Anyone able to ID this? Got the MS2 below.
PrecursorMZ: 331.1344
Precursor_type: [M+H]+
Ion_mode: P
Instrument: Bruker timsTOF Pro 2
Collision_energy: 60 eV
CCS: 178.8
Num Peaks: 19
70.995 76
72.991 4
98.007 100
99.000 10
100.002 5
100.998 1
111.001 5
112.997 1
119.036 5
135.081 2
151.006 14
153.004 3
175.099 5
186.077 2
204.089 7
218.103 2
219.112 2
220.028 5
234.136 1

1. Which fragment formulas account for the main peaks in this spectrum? 175.099 C9H11N4+; 119.036 C5H3N4+; 111.001 C4H3N2S+; 98.007 C4H4NS+
2. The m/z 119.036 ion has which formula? C5H3N4+
3. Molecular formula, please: C15H18N6OS
4. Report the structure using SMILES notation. CN(Cc1cscn1)C(=O)c1cc(C(C)(C)C)n2ncnc2n1
